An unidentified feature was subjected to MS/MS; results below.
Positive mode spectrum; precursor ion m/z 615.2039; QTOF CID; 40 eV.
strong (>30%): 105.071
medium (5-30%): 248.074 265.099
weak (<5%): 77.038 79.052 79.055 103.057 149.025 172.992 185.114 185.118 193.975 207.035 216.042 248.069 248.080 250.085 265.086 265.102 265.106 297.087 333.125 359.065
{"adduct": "[2M+H]+", "neutral_mass": "307.0991", "fragments": "265.099 C13H17N2O2S+; 248.074 C13H14NO2S+; 105.071 C8H9+", "formula": "C14H17N3O3S", "rdbe": "8", "smiles": "Cc1ccc(CNS(=O)(=O)c2cc(C(N)=O)n(C)c2)cc1"}
